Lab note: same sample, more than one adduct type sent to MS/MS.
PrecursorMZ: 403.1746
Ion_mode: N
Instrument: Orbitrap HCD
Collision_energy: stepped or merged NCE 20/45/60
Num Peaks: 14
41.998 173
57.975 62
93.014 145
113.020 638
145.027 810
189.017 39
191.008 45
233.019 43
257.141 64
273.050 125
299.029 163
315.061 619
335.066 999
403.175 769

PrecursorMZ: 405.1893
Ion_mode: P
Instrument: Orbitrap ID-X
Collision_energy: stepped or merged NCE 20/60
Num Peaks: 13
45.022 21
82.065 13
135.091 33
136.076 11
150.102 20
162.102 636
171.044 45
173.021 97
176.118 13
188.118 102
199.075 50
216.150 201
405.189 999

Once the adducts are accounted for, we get 404.1819 from 403.1746 as [M-H]-, 404.1820 from 405.1893 as [M+H]+.
{"formula": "C21H23F3N4O", "fragments": "from the [M+H]+ precursor, 216.150 C13H18N3+; 188.118 C11H14N3+; 173.021 C8H4F3O+; 162.102 C9H12N3+; 135.091 C8H11N2+", "smiles": "O=C(NC1CCN(c2cc3c(nn2)CCCC3)CC1)c1cccc(C(F)(F)F)c1"}
